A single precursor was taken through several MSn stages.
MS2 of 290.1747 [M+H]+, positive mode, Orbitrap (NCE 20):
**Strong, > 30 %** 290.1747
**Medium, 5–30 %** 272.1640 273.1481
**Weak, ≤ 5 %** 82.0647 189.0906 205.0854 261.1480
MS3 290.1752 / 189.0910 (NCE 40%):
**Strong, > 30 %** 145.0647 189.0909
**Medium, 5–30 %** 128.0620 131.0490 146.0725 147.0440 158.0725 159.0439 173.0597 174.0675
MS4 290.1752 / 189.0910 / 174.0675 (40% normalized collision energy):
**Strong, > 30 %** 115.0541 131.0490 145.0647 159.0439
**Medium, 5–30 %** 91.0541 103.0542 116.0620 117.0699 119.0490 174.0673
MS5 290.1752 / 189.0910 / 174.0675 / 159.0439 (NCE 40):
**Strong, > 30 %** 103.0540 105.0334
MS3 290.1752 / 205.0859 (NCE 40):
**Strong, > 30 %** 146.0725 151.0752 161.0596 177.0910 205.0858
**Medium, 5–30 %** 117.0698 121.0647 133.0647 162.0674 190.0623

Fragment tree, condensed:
C17H24NO3+, minus C5H11NO gives C12H13O2+, minus CH3 gives C11H10O2+, minus CH3 gives C10H7O2+
C17H24NO3+, minus C5H11N gives C12H13O3+
Formula: C17H23NO3
Smiles: COc1cc2c(cc1OC)C(=O)C(CC1CCNCC1)C2
